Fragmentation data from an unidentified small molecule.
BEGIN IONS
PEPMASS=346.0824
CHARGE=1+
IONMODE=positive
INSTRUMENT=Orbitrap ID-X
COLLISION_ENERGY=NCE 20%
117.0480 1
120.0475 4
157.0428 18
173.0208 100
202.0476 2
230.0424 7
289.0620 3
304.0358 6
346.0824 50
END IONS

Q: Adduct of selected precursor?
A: [M+H]+
Q: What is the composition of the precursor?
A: C14H15F3N3O2S+
Q: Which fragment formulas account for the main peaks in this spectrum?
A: 304.0358 C11H9F3N3O2S+; 173.0208 C8H4F3O+; 157.0428 C6H9N2OS+
Q: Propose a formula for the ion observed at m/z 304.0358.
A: C11H9F3N3O2S+
Q: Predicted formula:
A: C14H14F3N3O2S
Q: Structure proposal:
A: CCCSc1nnc(CNC(=O)c2cccc(C(F)(F)F)c2)o1
